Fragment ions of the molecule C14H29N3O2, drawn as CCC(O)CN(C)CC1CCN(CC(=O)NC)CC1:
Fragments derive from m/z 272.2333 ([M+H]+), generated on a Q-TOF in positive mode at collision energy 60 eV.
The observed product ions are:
intense, 30-100%:
110.0968 [C7H12N+], 169.1341 [C9H17N2O+], 82.0652 [C5H8N+]
moderate, 5-30%:
98.0970 [C6H12N+], 95.0734 [C6H9N+], 138.0915 [C8H12NO+], 81.0698 [C6H9+], 94.0659 [C6H8N+], 79.0546 [C6H7+], 101.0712 [C4H9N2O+], 108.0810 [C7H10N+], 112.1126 [C7H14N+]
faint, 0-5%:
77.0388 [C6H5+], 84.0807 [C5H10N+], 80.0494 [C5H6N+], 69.0700 [C5H9+]
CCS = 162.1
